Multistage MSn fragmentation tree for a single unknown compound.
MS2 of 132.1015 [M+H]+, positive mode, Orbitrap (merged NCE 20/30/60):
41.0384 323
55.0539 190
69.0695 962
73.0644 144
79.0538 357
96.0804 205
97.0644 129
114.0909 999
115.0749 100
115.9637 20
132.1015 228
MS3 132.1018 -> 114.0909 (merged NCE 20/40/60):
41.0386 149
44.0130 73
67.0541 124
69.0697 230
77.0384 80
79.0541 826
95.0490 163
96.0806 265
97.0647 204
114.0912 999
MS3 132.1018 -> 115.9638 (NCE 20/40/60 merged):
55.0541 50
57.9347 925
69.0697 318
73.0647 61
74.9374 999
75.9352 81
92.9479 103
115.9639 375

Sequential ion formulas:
C6H14NO2+ -(H2O)-> C6H12NO+
Determine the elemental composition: C6H13NO2
How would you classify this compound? Fatty acids and conjugates
Give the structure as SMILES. NCCCCCC(=O)O
Which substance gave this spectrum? 6-aminohexanoic acid
Which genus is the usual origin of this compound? Arabidopsis
